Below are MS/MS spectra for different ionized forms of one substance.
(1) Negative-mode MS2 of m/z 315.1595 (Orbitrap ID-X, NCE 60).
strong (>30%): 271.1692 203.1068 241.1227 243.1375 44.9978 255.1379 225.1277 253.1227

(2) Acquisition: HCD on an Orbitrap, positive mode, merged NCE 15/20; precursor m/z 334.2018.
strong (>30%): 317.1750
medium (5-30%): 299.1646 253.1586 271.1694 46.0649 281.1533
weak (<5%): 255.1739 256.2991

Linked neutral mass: 316.1668 from 315.1595 as [M-H]-, 316.1680 from 334.2018 as [M+NH4]+
- Which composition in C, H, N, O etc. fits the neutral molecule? C19H24O4
- Fragmentation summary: from the [M-H]- precursor, 271.1692 C18H23O2-; 243.1375 C16H19O2-; 241.1227 C16H17O2-; 203.1068 C13H15O2-; 44.9978 CHO2-
- What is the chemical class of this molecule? Organic acids and derivatives > Carboxylic acids and derivatives > Dicarboxylic acids and derivatives
- Compound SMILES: C1(=O)OC(=O)C2=CC(C)(C=C)CCC2(O)C2=C1C(C)(C)CCC2
- Identified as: 11a-Hydroxy-4,4,9-trimethyl-9-vinyl-1,2,3,4,9,10,11,11a-octahydrodibenzo[c,e]oxepine-5,7-dione
